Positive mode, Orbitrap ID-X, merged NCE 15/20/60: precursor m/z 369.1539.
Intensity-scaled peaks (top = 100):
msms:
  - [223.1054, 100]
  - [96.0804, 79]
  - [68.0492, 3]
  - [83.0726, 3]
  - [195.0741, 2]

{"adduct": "[M+H]+", "precursor_ion": "C17H20F3N4O2+", "formula": "C17H19F3N4O2", "rdbe": "9", "smiles": "O=C(CN1CCCCC1c1nc(-c2ccccc2)no1)NCC(F)(F)F"}
